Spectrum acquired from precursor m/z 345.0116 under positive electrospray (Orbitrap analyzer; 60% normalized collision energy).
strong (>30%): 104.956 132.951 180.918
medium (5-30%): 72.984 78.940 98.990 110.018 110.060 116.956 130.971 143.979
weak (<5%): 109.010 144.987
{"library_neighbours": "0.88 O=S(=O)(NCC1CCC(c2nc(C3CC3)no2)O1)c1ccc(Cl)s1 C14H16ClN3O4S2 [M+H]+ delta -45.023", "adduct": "[M+H]+", "formula": "C13H13ClN2O3S2", "smiles": "c1(Cl)ccc(S(=O)(=O)N2CC(Oc3ccnc(C)c3)C2)s1"}
